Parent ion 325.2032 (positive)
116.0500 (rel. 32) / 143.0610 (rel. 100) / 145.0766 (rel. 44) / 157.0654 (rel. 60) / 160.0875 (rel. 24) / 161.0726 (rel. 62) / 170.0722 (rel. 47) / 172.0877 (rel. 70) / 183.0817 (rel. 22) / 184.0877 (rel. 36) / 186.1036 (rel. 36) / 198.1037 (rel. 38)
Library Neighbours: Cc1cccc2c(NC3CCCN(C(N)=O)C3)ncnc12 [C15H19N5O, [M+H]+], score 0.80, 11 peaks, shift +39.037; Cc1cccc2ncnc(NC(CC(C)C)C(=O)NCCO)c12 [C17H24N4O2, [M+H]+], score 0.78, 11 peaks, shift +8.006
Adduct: [M+H]+
Candidate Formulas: C16H33FOS2 (+0.7 ppm), C19H24N4O (+2.8 ppm), C18H29ClN2O (-2.8 ppm); 23 CHNOPSFCl formulas within 10 ppm
Formula: C19H24N4O
Precursor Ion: C19H25N4O+
Fragments: 198.1037 C12H12N3+, 186.1036 C11H12N3+, 184.0877 C11H10N3+, 172.0877 C10H10N3+, 170.0722 C10H8N3+, 160.0875 C9H10N3+, 145.0766 C9H9N2+, 143.0610 C9H7N2+
Groups: amide; benzene ring; piperidine; pyrimidine
Name: N-(cyclopropylmethyl)-1-(5-methylquinazolin-4-yl)piperidine-3-carboxamide
Smiles: Cc1cccc2ncnc(N3CCCC(C(=O)NCC4CC4)C3)c12
Instrument: Bruker timsTOF Pro 2
Collision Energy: 60 eV
Ccs: 177.5
